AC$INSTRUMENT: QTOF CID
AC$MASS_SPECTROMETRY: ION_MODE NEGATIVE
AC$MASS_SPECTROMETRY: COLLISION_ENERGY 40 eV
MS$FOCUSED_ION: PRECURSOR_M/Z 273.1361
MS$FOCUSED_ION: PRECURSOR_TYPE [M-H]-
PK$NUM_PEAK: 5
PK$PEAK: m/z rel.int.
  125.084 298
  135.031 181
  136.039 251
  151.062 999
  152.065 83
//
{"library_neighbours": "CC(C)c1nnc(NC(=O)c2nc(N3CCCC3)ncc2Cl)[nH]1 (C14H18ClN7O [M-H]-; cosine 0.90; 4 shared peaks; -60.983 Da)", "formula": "C14H18N4O2", "fragments": "151.062 C6H7N4O-, 135.031 C5H3N4O-, 125.084 C5H9N4-", "smiles": "COC(C(=O)Nc1nnc(C(C)C)[nH]1)c1ccccc1"}
